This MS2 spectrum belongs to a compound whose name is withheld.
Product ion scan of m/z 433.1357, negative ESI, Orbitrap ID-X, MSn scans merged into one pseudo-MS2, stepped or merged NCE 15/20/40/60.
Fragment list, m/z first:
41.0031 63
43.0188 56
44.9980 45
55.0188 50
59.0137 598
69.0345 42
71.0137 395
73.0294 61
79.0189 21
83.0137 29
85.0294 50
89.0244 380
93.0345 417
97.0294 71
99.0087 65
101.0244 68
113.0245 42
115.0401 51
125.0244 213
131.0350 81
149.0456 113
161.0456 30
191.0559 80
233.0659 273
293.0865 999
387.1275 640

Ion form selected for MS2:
[M+HCOO]-
From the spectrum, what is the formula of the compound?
C17H24O10
Structure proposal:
OC1(CO)COC(OCC2OC(Oc3ccccc3)C(O)C(O)C2O)C1O
